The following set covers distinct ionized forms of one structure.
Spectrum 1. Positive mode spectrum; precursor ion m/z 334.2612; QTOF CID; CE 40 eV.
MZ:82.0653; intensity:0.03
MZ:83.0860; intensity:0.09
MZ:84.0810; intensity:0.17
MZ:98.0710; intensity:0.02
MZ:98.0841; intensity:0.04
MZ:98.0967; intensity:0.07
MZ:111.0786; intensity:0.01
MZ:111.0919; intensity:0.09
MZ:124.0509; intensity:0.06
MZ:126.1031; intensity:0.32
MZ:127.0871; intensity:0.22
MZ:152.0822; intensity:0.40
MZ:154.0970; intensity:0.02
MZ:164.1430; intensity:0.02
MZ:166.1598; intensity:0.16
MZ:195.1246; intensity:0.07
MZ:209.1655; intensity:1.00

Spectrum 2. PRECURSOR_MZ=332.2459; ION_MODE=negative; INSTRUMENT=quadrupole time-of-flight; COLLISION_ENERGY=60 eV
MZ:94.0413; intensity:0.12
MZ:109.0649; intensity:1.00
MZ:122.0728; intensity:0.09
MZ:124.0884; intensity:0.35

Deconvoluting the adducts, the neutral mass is 333.2539 from 334.2612 as [M+H]+, 333.2532 from 332.2459 as [M-H]-.
What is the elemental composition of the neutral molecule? C18H31N5O. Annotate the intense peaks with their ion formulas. from the [M-H]- precursor, 124.0884 C6H10N3-, 122.0728 C6H8N3-, 94.0413 C4H4N3-. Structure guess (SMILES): CCc1cc(NC(=O)NC2CCN(CC3CCCC3)CC2)n(C)n1. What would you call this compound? 1-[1-(cyclopentylmethyl)piperidin-4-yl]-3-(3-ethyl-1-methyl-1H-pyrazol-5-yl)urea.
